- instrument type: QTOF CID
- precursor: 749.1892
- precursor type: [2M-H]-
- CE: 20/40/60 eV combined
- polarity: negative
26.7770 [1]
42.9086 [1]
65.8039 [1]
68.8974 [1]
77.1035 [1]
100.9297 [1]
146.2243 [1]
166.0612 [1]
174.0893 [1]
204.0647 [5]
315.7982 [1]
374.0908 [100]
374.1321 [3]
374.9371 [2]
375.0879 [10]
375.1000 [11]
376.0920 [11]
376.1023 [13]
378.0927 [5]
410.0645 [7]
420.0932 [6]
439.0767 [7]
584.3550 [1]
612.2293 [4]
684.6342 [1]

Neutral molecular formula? C18H18ClN3O4. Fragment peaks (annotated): 374.0908 C18H17ClN3O4-. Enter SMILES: NC(=O)c1ccc(NC(=O)C2CCN(C(=O)c3ccoc3)CC2)cc1Cl. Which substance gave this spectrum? N-(4-carbamoyl-3-chlorophenyl)-1-(furan-3-carbonyl)piperidine-4-carboxamide.
